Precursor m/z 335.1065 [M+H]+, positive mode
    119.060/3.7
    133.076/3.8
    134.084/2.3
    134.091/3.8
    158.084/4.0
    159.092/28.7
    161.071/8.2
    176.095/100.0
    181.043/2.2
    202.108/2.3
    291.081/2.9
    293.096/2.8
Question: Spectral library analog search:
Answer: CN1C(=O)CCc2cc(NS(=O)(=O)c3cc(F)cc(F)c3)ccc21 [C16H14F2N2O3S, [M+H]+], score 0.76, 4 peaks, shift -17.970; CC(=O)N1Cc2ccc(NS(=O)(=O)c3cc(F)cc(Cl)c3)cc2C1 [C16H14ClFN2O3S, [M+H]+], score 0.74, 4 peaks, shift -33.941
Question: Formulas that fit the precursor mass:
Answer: C16H18N2O4S (+1.5 ppm), C13H22ClF3O2S (+3.3 ppm), C13H20Cl2N4O2 (+8.7 ppm); 85 CHNOPSFCl formulas within 10 ppm
Question: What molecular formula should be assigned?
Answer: C16H18N2O4S
Question: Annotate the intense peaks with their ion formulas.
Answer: 176.095 C10H12N2O+; 161.071 C9H9N2O+; 159.092 C10H11N2+
Question: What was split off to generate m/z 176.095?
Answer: C6H7O3S
Question: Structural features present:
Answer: lactam, aniline nitrogen, sulfonamide, benzene ring, furan
Question: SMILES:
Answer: Cc1cc(S(=O)(=O)N2c3ccccc3NC(=O)CC2C)c(C)o1
Question: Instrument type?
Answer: Bruker timsTOF Pro 2
Question: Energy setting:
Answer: 20 eV
Question: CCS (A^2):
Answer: 177.8
